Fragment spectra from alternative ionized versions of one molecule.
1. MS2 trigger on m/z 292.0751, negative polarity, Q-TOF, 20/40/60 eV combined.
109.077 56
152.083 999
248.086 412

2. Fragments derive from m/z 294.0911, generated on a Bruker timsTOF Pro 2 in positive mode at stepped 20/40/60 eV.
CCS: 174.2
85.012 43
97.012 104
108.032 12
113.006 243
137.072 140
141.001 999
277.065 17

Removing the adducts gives 293.0824 from 292.0751 as [M-H]-, 293.0838 from 294.0911 as [M+H]+.
Best-fit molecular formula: C13H15N3O3S. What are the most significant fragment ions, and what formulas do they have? from the [M+H]+ precursor, 141.001 C6H5O2S+, 137.072 C7H9N2O+, 113.006 C5H5OS+, 97.012 C5H5S+, 85.012 C4H5S+. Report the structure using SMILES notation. CCCc1cc(C(=O)NCc2ccc(C(=O)O)s2)[nH]n1.
